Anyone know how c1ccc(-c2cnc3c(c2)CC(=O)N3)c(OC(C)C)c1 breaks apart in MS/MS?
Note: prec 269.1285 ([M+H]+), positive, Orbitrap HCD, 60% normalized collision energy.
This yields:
+++, >30%: 154.0651 [C11H8N+] 197.0710 [C12H9N2O+] 199.0867 [C12H11N2O+] 182.0602 [C12H8NO+] 225.0662 [C13H9N2O2+]
++, 5-30%: 145.0648 171.0919 [C11H11N2+] 146.0600 133.0522 155.0605 [C10H7N2+] 227.0819 [C13H11N2O2+] 105.0447 [C6H5N2+]
